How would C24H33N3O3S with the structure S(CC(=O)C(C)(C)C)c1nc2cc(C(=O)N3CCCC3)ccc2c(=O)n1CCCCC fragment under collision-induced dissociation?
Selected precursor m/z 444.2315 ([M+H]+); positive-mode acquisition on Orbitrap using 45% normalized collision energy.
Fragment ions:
# Mid (5–30 %)
43.0178 [C2H3O+], 81.0697 [C6H9+], 99.0802 [C6H11O+], 163.0390, 242.0923 [C13H12N3O2+], 244.1082 [C13H14N3O2+], 312.1705 [C18H22N3O2+], 322.1549, 346.1586 [C18H24N3O2S+], 356.1423 [C19H22N3O2S+], 360.1738 [C19H26N3O2S+], 444.2311 [C24H34N3O3S+]
# High (> 30 %)
57.0698 [C4H9+], 276.0802 [C13H14N3O2S+], 290.0959 [C14H16N3O2S+], 374.1531 [C19H24N3O3S+]
